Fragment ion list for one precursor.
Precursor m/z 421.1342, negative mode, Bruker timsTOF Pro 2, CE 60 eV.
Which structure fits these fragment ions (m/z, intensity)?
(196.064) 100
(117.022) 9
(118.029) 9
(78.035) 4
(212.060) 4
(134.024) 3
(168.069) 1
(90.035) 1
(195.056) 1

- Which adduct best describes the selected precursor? [M-H]-
- MONOISOTOPIC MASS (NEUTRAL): 422.1413
- PRECURSOR_FORMULA: C22H21N4O3S-
- What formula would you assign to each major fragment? 196.064 C12H8N2O-, 118.029 C7H4NO-, 78.035 C5H4N-
- Which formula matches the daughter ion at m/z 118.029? C7H4NO-
- Neutral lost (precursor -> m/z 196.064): C10H13N2O2S
- What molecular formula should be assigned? C22H22N4O3S
- how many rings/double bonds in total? 14
- Which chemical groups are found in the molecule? amide; aniline nitrogen; sulfonamide; benzene ring; pyridine; piperazine
- Assigned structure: O=C(Nc1ccc(S(=O)(=O)N2CCN(c3ccccc3)CC2)cc1)c1ccncc1
